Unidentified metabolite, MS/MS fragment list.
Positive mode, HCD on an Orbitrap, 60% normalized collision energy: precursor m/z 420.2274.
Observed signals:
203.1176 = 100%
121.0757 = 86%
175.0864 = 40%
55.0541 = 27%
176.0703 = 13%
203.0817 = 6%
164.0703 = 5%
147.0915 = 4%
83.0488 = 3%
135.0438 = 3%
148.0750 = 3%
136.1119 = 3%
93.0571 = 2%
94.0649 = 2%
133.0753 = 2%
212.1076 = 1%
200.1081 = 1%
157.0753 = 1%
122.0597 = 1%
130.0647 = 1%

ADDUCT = [M+H]+
PRECURSOR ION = C25H30N3O3+
FORMULA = C25H29N3O3
GROUPS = amide, lactam, benzene ring
SMILES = c1cc(C(C)C)ccc1NC(=O)C1CC(=O)N(c2cccc(NC(=O)C3CCC3)c2)C1
NAME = 1-(3-CYCLOBUTANEAMIDOPHENYL)-5-OXO-N-[4-(PROPAN-2-YL)PHENYL]PYRROLIDINE-3-CARBOXAMIDE
